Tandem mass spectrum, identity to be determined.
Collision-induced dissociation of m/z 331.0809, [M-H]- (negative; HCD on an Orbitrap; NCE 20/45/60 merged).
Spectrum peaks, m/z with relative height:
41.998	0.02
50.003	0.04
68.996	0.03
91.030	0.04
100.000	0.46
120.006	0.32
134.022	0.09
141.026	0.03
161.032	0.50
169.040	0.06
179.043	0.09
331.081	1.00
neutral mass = 332.0885
fragments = 169.040 C10H5N2O-, 161.032 C6H4F3N2-, 91.030 C5H3N2-
diagnostic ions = 41.998 = cyanate
formula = C16H11F3N4O
groups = amide; benzene ring; pyridine; pyrimidine; trifluoromethyl
smiles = Cc1nc(C(=O)Nc2cccc3ncccc23)cc(C(F)(F)F)n1
